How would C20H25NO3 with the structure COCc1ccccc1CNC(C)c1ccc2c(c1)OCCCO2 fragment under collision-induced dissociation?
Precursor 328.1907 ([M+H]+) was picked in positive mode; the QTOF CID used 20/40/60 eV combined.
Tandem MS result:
TALL, over 30% at m/z 177.0919.
MEDIUM, 5 to 30% at m/z 91.0548; 119.0495; 149.0600.
SHORT, up to 5% at m/z 137.0600.
CCS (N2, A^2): 181.7
